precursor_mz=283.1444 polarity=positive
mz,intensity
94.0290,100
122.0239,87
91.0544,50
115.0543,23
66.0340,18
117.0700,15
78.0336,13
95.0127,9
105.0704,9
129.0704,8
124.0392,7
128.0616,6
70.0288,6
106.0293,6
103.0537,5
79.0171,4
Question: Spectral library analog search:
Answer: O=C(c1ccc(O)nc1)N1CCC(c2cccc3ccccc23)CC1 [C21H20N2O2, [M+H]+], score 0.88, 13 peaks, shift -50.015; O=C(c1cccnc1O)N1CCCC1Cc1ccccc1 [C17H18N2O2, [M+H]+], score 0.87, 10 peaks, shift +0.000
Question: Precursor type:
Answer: [M+H]+
Question: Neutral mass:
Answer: 282.1368
Question: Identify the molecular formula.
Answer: C17H18N2O2
Question: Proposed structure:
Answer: O=C(c1ccc(O)nc1)N1CCC(c2ccccc2)CC1
Question: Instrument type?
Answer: Bruker timsTOF Pro 2
Question: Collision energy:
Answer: 60 eV
Question: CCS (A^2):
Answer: 171.1
